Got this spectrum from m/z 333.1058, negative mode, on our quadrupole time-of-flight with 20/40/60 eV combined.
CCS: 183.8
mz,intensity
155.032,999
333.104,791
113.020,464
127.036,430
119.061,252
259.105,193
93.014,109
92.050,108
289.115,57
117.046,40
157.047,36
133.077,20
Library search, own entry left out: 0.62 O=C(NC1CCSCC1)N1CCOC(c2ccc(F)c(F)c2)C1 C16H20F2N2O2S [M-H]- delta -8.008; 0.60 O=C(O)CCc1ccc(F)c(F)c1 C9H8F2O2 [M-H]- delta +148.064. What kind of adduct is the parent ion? [M-H]-. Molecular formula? C17H16F2N2O3. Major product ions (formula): 289.115 C16H15F2N2O-; 259.105 C15H13F2N2-; 155.032 C8H5F2O-; 127.036 C7H5F2-; 119.061 C7H7N2-; 113.020 C6H3F2-; 93.014 C6H2F-; 92.050 C6H6N-. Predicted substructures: carboxylic acid, tertiary amine, benzene ring, pyridine, morpholine, aryl fluoride. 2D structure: O=C(O)c1cccnc1CN1CCOC(c2ccc(F)c(F)c2)C1. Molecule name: 2-{[2-(3,4-difluorophenyl)morpholin-4-yl]methyl}pyridine-3-carboxylic acid.
